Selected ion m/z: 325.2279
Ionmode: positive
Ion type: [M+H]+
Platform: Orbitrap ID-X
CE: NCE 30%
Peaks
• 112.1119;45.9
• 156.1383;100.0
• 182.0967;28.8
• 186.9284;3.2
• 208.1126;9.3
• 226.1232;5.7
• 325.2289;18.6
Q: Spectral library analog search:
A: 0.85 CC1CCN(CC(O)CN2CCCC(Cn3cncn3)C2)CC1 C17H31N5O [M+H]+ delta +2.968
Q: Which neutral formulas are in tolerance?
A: C13H30ClFN6 (+0.5 ppm), C21H28N2O (+1.4 ppm), C11H26F2N8O (+2.7 ppm), C13H32N4O3S (+3.4 ppm), C19H33O2P (-3.7 ppm); 8 CHNOPSFCl formulas within 5 ppm
Q: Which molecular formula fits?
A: C21H28N2O
Q: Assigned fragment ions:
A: 226.1232 C15H16NO+, 208.1126 C15H14N+, 182.0967 C13H12N+, 156.1383 C9H18NO+, 112.1119 C7H14N+
Q: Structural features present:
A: alcohol, tertiary amine, aniline nitrogen, benzene ring
Q: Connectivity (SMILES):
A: C1CCCCN(CC(O)CN(c2ccccc2)c2ccccc2)C1
